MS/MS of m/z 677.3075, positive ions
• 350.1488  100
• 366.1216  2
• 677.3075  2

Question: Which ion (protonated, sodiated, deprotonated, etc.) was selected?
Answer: [2M+Na]+
Question: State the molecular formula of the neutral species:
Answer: C18H21N3O3
Question: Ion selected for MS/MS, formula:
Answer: C36H42N6NaO6+
Question: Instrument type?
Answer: Bruker timsTOF Pro 2
Question: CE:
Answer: 20 eV
Question: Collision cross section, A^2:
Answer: 249.0
